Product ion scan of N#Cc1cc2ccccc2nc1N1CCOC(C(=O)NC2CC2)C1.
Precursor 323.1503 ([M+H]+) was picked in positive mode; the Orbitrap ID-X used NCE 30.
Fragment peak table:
238.0976:999 196.0867:342 323.1501:290 84.0803:81 144.0441:68 227.1183:61 210.1027:47 110.0597:38 58.0647:37
